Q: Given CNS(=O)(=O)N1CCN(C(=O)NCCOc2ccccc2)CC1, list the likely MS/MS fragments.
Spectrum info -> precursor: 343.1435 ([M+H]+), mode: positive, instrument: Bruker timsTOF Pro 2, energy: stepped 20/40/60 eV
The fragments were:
83.061|3; 85.077|7; 87.092|100; 149.038|18; 156.114|10; 180.080|16; 249.102|5; 250.156|3; 343.144|4
Ion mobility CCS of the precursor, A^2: 175.9
